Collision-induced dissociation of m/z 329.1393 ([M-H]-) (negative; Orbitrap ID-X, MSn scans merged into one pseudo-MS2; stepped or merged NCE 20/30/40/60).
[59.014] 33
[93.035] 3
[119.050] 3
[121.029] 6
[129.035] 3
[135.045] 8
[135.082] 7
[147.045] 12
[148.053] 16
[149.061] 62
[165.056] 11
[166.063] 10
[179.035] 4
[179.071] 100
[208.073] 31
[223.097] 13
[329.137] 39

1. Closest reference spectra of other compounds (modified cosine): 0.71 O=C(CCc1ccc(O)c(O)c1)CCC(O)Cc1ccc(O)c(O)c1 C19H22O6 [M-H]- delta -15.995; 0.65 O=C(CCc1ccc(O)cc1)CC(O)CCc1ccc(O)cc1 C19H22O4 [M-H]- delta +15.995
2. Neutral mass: 330.1467
3. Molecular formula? C19H22O5
4. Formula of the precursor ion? C19H21O5-
5. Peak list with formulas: 208.073 C11H12O4-; 179.071 C10H11O3-; 149.061 C9H9O2-; 148.053 C9H8O2-; 59.014 C2H3O2-
6. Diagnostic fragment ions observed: 59.014 = acetate or sugar cross-ring ion
7. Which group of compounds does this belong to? Phenols / Methoxyphenols
8. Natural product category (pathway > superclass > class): Shikimates and Phenylpropanoids; Diarylheptanoids; Linear diarylheptanoids
9. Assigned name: 3-(4-hydroxy-3-methoxyphenyl)propyl 3-(4-hydroxyphenyl)propanoate
10. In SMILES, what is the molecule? COc1cc(CCCOC(=O)CCc2ccc(O)cc2)ccc1O
11. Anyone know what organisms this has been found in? Dendrobium plicatile
